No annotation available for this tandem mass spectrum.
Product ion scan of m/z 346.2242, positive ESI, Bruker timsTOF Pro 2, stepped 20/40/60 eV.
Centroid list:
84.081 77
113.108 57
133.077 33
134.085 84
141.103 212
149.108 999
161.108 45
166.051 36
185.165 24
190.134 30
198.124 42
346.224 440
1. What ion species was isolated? [M+H]+
2. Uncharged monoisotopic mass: 345.2165
3. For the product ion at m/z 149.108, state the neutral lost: C9H15N3O2
4. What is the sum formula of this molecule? C18H27N5O2
5. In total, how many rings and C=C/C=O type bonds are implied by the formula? 8
6. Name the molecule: 2-{2-cyclopropyl-1-methyl-1H,4H,5H,6H,7H-imidazo[4,5-c]pyridin-5-yl}-N-(2-oxoazepan-3-yl)acetamide
7. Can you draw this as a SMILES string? Cn1c(C2CC2)nc2c1CCN(CC(=O)NC1CCCCNC1=O)C2
